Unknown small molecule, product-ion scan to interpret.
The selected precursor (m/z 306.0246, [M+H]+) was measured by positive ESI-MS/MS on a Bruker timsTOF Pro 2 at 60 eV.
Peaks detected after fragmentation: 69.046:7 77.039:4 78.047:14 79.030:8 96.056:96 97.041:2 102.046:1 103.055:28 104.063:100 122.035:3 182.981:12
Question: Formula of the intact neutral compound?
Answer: C13H12BrN3O
Question: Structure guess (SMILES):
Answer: CC(C(=O)Nc1cnccn1)c1ccc(Br)cc1
